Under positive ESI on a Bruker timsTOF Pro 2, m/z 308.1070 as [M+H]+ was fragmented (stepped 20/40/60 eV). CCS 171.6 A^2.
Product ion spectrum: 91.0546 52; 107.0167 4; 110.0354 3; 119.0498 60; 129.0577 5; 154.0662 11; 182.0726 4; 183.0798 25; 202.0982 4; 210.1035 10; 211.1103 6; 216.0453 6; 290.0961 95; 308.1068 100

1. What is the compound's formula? C14H17N3O3S
2. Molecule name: N-[1-(2-methanesulfonylethyl)-1H-pyrazol-3-yl]-2-methylbenzamide
3. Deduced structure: Cc1ccccc1C(=O)Nc1ccn(CCS(C)(=O)=O)n1
